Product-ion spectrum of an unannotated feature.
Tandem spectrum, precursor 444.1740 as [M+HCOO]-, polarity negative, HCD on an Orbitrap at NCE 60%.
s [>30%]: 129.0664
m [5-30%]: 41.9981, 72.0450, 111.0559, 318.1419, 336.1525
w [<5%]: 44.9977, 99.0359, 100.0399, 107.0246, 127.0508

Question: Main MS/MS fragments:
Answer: 129.0664 C5H9N2O2-, 111.0559 C5H7N2O-, 41.9981 CNO-
Question: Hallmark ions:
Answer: 41.9981 = cyanate
Question: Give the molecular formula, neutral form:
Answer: C19H24F3N3O3
Question: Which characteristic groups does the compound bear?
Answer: amide; alcohol; tertiary amine; benzene ring; pyrrolidine; trifluoromethyl
Question: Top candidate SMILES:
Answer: CC(=O)N1CC(O)CC1C(=O)NC1CN(CC(F)(F)F)CC1c1ccccc1
